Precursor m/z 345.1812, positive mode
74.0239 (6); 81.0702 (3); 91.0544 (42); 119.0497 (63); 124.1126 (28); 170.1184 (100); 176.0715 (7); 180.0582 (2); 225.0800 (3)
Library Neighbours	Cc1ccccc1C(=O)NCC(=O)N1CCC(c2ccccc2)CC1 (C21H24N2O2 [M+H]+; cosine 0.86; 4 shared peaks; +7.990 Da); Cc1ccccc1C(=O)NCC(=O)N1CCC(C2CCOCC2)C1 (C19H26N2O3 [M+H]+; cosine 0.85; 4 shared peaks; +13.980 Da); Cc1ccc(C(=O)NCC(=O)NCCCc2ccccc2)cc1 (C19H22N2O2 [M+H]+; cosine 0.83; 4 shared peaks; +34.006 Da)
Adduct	[M+H]+
Formula	C19H24N2O4
Precursor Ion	C19H25N2O4+
Fragments	170.1184 C9H16NO2+, 119.0497 C8H7O+, 91.0544 C7H7+
Rdbe	9
Groups	carboxylic acid; amide; benzene ring; pyrrolidine
Smiles	Cc1ccccc1C(=O)NCC(=O)N1C(C(=O)O)CC2CCCCC21
Name	1-{2-[(2-methylphenyl)formamido]acetyl}-octahydro-1H-indole-2-carboxylic acid
Instrument	Bruker timsTOF Pro 2
Collision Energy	20/40/60 eV combined
Ccs	184.3
